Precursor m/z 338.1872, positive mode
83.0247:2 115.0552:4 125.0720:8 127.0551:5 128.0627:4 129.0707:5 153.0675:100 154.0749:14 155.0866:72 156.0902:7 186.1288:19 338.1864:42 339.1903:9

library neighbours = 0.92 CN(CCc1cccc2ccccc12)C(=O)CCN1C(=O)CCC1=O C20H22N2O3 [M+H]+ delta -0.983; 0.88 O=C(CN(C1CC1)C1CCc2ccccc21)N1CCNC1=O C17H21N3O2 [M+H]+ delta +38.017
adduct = [M+H]+
candidate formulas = C20H23N3O2 (+2.7 ppm), C14H25F2N3O4 (-4.1 ppm), C12H27N5O4S (+4.6 ppm), C15H23F4N3O (+6.5 ppm), C14H28ClN3O4 (+9.2 ppm); 30 CHNOPSFCl formulas within 10 ppm
formula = C20H23N3O2
fragments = 186.1288 C13H16N+; 155.0866 C12H11+; 153.0675 C7H9N2O2+
groups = amide; benzene ring
smiles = Cc1noc(CCCC(=O)N(C)CCc2cccc3ccccc23)n1
name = N-methyl-4-(3-methyl-1,2,4-oxadiazol-5-yl)-N-[2-(naphthalen-1-yl)ethyl]butanamide
instrument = Bruker timsTOF Pro 2
collision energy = stepped 20/40/60 eV
ccs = 174.4
